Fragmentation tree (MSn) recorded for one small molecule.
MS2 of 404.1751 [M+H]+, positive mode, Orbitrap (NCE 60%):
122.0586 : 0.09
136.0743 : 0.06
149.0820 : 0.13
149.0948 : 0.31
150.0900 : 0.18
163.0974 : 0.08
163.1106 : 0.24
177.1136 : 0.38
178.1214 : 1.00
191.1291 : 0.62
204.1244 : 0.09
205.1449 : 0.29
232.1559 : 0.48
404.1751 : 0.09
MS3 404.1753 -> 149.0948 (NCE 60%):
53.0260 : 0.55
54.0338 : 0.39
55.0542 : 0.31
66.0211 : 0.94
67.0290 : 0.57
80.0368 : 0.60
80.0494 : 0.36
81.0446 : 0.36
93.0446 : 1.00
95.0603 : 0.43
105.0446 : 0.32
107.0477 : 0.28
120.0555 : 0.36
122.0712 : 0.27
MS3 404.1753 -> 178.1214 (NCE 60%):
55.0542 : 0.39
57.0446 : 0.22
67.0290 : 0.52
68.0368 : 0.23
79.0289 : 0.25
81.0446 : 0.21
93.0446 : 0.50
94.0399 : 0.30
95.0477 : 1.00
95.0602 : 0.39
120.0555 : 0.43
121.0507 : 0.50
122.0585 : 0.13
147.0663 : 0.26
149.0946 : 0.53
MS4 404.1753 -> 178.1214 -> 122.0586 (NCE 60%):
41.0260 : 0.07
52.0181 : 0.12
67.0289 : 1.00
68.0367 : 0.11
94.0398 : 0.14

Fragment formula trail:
C19H26N5O3S+ -(C11H15N2O3S)-> C8H11N3+
C19H26N5O3S+ -(C10H12NO3S)-> C9H14N4+ -(C4H8)-> C5H6N4+
1. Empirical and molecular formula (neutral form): C19H25N5O3S
2. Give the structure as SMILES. CCC1CN2C=NC(N3CCN(S(=O)(=O)c4cccc(OC)c4)CC3)=CC2=N1
3. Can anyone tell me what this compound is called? 1-{2-ETHYL-2H,3H-IMIDAZO[1,2-C]PYRIMIDIN-7-YL}-4-(3-METHOXYBENZENESULFONYL)PIPERAZINE
